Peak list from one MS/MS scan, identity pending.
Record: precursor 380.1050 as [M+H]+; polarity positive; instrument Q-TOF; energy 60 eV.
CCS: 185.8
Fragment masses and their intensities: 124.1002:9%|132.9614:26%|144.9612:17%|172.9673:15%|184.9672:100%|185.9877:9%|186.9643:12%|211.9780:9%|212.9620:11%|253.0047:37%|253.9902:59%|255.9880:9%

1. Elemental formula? C17H19Cl2N5O
2. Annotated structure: Cc1nc(C(=O)N2CCN3CCCC3C2)nn1-c1c(Cl)cccc1Cl
